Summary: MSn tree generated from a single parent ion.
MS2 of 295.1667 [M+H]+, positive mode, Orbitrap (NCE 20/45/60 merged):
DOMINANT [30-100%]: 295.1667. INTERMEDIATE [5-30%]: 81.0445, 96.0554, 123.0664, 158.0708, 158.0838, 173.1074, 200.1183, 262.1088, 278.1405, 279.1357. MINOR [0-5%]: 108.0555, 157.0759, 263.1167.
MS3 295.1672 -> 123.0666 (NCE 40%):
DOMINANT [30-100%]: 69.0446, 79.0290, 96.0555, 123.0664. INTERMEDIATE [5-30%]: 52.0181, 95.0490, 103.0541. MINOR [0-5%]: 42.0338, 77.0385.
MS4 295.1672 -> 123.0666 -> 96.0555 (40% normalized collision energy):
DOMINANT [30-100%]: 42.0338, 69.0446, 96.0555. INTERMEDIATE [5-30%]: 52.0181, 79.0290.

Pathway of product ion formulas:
C16H19N6+ -(C11H12N2)-> C5H7N4+ -(CHN)-> C4H6N3+
formula	C16H18N6
name	N-[(4-aminopyrimidin-2-yl)methyl]-6-(propan-2-yl)quinazolin-4-amine
smiles	CC(C)c1ccc2ncnc(NCc3nccc(N)n3)c2c1
